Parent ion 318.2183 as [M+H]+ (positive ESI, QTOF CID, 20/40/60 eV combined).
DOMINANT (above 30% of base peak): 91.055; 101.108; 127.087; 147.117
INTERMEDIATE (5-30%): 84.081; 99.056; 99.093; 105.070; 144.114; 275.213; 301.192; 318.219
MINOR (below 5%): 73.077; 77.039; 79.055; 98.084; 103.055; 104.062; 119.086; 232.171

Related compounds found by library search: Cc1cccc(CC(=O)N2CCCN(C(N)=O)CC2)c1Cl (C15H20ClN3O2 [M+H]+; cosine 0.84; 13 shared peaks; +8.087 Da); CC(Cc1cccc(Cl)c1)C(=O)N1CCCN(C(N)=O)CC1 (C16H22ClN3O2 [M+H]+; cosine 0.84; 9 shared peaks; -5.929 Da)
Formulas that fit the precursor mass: C11H27N9S (0.0 ppm), C15H28FN3O3 (-1.4 ppm), C18H27N3O2 (+2.2 ppm), C11H24FN9O (+7.1 ppm); 13 CHNOPSFCl formulas within 10 ppm
Formula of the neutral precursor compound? C18H27N3O2
Which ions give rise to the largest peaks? 301.192 C18H25N2O2+, 147.117 C11H15+, 127.087 C6H11N2O+, 101.108 C5H13N2+, 91.055 C7H7+
Diagnostic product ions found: 91.055 = benzyl/tropylium
Enter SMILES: CCCCc1ccc(CC(=O)N2CCCN(C(N)=O)CC2)cc1
